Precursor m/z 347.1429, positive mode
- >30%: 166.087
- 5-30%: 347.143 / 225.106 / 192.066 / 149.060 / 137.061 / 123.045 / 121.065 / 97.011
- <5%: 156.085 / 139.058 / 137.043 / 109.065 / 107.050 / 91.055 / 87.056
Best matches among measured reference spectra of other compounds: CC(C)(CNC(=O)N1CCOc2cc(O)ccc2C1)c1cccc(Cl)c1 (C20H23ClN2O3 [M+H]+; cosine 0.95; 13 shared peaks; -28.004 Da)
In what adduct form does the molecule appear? [M+H]+
Write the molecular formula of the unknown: C18H22N2O3S
Which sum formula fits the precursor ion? C18H23N2O3S+
Peak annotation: 166.087 C9H12NO2+, 149.060 C9H9O2+, 123.045 C7H7O2+
SMILES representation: CC(CNC(=O)N1CCOc2cc(O)ccc2C1)Cc1cccs1
MS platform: Bruker timsTOF Pro 2
CE: stepped 20/40/60 eV
Collision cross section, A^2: 176.7
